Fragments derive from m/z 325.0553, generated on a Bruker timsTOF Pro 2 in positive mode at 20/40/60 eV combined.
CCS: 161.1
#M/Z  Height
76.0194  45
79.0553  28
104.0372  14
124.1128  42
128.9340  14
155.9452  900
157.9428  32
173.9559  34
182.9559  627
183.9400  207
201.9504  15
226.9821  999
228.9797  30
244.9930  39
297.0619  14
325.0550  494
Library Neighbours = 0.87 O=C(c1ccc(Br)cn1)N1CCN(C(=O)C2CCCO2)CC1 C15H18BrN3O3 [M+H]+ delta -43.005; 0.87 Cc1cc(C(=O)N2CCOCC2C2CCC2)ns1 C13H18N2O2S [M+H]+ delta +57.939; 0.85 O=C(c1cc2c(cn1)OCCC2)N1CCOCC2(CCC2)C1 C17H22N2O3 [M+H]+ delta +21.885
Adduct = [M+H]+
Formula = C14H17BrN2O2
Precursor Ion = C14H18BrN2O2+
Groups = amide, pyridine, morpholine, aryl bromide
Smiles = O=C(c1ncccc1Br)N1CCOC2CCCCC21
